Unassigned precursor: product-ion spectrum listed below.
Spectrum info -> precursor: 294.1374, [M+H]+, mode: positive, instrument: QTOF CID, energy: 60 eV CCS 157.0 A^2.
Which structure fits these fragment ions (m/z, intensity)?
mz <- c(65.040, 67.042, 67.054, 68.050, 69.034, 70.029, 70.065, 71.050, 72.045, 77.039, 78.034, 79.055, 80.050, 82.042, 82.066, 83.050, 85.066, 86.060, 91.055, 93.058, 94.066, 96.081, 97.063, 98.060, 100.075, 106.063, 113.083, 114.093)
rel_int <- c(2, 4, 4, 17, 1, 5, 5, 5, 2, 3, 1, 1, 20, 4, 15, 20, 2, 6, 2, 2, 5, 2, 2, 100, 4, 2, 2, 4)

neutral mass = 293.1297
precursor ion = C12H24NO5S+
fragments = 98.060 C5H8NO+, 94.066 C6H8N+, 86.060 C4H8NO+, 83.050 C5H7O+, 82.066 C5H8N+, 80.050 C5H6N+, 71.050 C4H7O+, 68.050 C4H6N+
diagnostic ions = 70.065 = pyrrolinium (proline/pyrrolidine immonium)
formula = C12H23NO5S
rdbe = 2
groups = methoxy; sulfonamide; pyrrolidine
smiles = COCC1CC(OC)CN1S(=O)(=O)CC1CCOC1
